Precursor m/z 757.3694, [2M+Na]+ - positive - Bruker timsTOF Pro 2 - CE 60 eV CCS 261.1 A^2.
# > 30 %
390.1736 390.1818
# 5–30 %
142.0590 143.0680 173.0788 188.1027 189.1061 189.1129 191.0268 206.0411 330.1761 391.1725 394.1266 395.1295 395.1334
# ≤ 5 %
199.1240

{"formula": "C21H25N3O3", "smiles": "O=C(NCC1COc2ccccc2O1)N1CCCCCC1c1ccncc1"}
